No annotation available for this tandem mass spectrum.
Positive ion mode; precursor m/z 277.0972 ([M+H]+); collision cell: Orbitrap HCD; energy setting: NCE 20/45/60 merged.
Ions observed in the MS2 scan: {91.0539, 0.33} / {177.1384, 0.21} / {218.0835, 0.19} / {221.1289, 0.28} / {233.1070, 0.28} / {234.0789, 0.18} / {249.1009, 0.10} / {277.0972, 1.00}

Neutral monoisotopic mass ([M+H]+): 277.0972 - 1.0073 = 276.0899 Da
My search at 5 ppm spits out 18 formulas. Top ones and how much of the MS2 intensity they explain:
C17H12N2O2 +0.2 ppm, 68%
C8H14FN6O2P -0.2 ppm, 68%
C7H10F2N8O2 +1.6 ppm, 68%
C9H16N4O4S +2.5 ppm, 68%
Parsimony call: C17H12N2O2 (+0.2 ppm, RDBE 13) beats C7H10F2N8O2, which covers the fragments equally but needs more heteroatom kinds.
How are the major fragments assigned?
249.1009 C16H13N2O+, loss of carbon monoxide (CO)
234.0789 C15H10N2O+, loss of C2H3O
233.1070 C16H13N2+, loss of CO2
218.0835 C15H10N2+, loss of C2H3O2
Portions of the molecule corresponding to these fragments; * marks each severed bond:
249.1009 *N=c1ccccc1=C(*)c1c(O)n(C)c2ccccc12
These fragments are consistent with Meisoindigo, C17H12N2O2 (Cn1c(O)c(C2=c3ccccc3=NC2=O)c2ccccc21).
